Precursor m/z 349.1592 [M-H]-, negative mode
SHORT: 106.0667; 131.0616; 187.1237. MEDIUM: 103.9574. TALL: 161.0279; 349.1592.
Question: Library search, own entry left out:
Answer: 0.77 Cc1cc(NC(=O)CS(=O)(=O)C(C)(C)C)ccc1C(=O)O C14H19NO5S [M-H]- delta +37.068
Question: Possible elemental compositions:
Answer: C18H26N2O3S (+0.2 ppm), C16H28FO5P (+1.8 ppm), C21H22F4 (+2.0 ppm), C13H27ClN6OS (+2.6 ppm), C13H24ClFN6O2 (+9.0 ppm); 53 CHNOPSFCl formulas within 10 ppm
Question: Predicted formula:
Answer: C18H26N2O3S
Question: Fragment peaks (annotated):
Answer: 187.1237 C12H15N2-, 161.0279 C6H9O3S-, 103.9574 C2O3S-
Question: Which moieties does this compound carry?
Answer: amide; sulfone; aniline nitrogen; benzene ring
Question: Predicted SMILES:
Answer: Cc1cccc2c1N(C1CC1)CCN2C(=O)CS(=O)(=O)CC(C)C
Question: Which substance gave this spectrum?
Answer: 1-(4-cyclopropyl-5-methyl-1,2,3,4-tetrahydroquinoxalin-1-yl)-2-(2-methylpropanesulfonyl)ethan-1-one
Question: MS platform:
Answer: Bruker timsTOF Pro 2
Question: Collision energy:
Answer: 20/40/60 eV combined
Question: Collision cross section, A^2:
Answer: 186.3
